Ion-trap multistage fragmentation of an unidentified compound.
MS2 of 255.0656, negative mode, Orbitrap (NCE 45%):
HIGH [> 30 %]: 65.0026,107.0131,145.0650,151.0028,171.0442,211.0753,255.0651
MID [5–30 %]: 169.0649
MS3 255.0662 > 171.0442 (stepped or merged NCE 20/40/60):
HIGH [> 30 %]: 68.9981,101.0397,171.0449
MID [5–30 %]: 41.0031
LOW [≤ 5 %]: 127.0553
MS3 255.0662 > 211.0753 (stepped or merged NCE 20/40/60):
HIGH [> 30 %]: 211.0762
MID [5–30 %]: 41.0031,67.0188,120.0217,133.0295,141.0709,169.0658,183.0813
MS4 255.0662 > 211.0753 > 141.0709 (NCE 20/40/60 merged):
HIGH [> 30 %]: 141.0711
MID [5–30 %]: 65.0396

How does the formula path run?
C15H11O4- -(CO2)-> C14H11O2-
Adduct: [M-H]-. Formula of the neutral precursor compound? C15H12O4. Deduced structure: O=C(C=Cc1ccccc1)c1c(O)cc(O)cc1O. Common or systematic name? Pinocembrin chalcone.
